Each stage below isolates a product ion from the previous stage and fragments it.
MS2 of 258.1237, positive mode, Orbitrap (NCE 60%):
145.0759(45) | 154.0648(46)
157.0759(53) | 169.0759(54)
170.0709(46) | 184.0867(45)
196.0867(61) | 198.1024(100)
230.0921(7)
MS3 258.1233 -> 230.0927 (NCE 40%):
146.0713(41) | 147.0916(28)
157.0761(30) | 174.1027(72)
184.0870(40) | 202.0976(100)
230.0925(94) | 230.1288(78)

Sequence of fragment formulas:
C14H16N3O2+ -(C2H4)-> C12H12N3O2+
1. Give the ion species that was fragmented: [M+H]+
2. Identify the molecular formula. C14H15N3O2
3. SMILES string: Cn1nc(C2CC2)c2c(C(=O)O)cc(C3CC3)nc21
4. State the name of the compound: 3,6-Dicyclopropyl-1-methyl-1H-pyrazolo[3,4-b]pyridine-4-carboxylic acid
